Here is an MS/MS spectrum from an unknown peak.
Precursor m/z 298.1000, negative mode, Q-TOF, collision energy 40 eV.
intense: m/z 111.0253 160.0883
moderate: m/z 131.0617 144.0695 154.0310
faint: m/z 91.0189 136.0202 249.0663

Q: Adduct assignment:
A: [M-H]-
Q: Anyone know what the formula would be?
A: C16H14FN3O2
Q: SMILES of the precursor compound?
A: Cc1cccc2[nH]c(CNC(=O)c3ccc(O)cc3F)nc12
